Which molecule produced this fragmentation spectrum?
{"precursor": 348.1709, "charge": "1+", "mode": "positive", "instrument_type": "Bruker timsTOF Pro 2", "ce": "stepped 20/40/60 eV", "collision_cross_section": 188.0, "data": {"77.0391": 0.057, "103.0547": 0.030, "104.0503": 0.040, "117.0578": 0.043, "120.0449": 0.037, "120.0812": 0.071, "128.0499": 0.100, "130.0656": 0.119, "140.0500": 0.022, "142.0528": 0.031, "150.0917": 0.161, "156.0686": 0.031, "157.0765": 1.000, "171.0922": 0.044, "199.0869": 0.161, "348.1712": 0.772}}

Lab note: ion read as [M+H]+, so M = 348.1709 - 1.0073 = 347.1636 Da.
Searched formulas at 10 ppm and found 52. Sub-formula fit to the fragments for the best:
C21H21N3O2 +0.7 ppm, 98%
C18H22FN3O3 -2.6 ppm, 98%
C14H18FN9O +5.2 ppm, 98%
Tie-break: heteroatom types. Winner C21H21N3O2 (+0.7 ppm, RDBE 13); runner-up C18H22FN3O3 needs more element kinds.
The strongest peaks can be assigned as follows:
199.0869 C12H11N2O+, loss of C9H11NO
157.0765 C10H9N2+, loss of C11H13NO2
150.0917 C9H12NO+, loss of C12H10N2O
130.0656 C9H8N+, loss of C12H14N2O2
128.0499 C9H6N+, loss of C12H16N2O2
120.0812 C8H10N+, loss of C13H12N2O2
77.0391 C6H5+, loss of C15H17N3O2; phenyl
The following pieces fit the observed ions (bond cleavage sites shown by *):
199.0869 *C(=O)CCc1cnn(-c2ccccc2)c1
157.0765 *Cc1cnn(-c2ccccc2)c1
150.0917 *N1c2ccccc2OCC1C
77.0391 *c1ccccc1
We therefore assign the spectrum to CC1COc2ccccc2N1C(=O)CCc1cnn(-c2ccccc2)c1, a compound of formula C21H21N3O2.
